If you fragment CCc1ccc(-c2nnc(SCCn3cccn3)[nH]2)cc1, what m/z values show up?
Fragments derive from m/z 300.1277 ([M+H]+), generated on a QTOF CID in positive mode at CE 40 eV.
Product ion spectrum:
95.062 (8, C5H7N2+), 104.052 (2), 105.071 (2, C8H9+), 116.051 (2), 117.058 (4), 131.074 (5), 132.082 (65), 145.077 (3), 146.076 (2), 173.108 (16), 174.106 (5), 176.053 (5), 204.060 (11, C10H10N3S+), 206.075 (5, C10H12N3S+), 217.068 (16, C11H11N3S+), 232.091 (100, C12H14N3S+)
Collision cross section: 171.5
